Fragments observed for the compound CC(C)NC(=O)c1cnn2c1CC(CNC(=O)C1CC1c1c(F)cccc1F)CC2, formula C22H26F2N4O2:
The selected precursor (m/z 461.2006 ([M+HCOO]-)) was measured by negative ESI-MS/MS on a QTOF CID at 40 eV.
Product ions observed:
133.0780 ... 3; 176.0521 ... 55; 196.0577 ... 29; 218.1298 ... 100; 311.1375 ... 3; 395.1932 ... 3; 395.1987 ... 2; 415.1939 ... 48; 416.2047 ... 3
CCS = 210.4
